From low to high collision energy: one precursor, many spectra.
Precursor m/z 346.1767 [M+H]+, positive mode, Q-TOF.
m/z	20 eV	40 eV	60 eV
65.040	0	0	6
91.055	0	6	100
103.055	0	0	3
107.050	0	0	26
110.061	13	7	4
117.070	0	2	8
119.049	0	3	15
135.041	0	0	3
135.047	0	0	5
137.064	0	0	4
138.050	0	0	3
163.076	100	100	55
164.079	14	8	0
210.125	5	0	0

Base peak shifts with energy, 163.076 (C10H11O2+) first, then 91.055 (C7H7+) at the top of the ramp.
Question: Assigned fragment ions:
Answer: 163.076 C10H11O2+; 119.049 C8H7O+; 110.061 C6H8NO+; 107.050 C7H7O+; 91.055 C7H7+
Question: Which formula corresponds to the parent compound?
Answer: C18H23N3O4
Question: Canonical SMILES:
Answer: Cc1noc(C)c1CN(C)C(=O)NC(C)c1ccc2c(c1)OCCO2
